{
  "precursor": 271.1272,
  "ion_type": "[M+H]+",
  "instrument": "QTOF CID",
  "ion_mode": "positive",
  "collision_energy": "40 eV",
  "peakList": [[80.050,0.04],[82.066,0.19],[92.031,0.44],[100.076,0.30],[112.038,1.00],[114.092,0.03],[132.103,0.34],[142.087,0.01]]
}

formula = C10H17F3N2O3
smiles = C1(CO)CC(OC)CN1C(=O)CNCC(F)(F)F
